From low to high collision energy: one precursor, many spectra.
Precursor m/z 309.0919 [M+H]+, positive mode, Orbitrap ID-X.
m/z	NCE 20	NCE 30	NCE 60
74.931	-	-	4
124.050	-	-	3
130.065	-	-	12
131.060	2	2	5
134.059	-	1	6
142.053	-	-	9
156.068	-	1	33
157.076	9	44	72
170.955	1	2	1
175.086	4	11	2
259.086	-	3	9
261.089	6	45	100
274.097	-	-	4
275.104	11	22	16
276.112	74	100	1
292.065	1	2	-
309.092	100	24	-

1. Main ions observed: 157.076 C10H9N2+, 156.068 C10H8N2+
2. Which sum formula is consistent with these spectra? C15H12N6S
3. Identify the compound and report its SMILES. C(Sc1ncnc2nc[nH]c12)c1nc2ccccc2nc1C
4. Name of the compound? 2-methyl-3-[(9H-purin-6-ylsulfanyl)methyl]quinoxaline
